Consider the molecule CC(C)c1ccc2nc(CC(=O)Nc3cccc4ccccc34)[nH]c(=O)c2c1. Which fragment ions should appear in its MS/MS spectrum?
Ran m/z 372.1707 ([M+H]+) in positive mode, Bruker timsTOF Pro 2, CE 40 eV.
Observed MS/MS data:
201.103 = 100.0
171.092 = 24.4
229.098 = 13.2
172.076 = 11.7
354.160 = 11.1
170.061 = 7.6
158.097 = 7.2
186.082 = 7.1
